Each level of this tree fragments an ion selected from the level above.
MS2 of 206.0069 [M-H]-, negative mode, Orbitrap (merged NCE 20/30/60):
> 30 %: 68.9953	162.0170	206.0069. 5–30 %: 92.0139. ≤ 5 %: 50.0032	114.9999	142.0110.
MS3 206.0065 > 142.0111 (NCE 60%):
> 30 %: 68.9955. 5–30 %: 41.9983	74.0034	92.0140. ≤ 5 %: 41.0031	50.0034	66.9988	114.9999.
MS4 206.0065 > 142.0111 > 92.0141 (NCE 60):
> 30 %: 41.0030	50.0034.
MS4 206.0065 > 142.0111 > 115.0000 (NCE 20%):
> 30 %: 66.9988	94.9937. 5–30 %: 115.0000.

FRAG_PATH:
C7H3F3NO3- -(CHFO2)-> C6H2F2NO- -(CF2)-> C5H2NO-
C7H3F3NO3- -(CHFO2)-> C6H2F2NO- -(CHN)-> C5HF2O-
formula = C7H4F3NO3
smiles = O=C(O)c1ccc(C(F)(F)F)[nH]c1=O
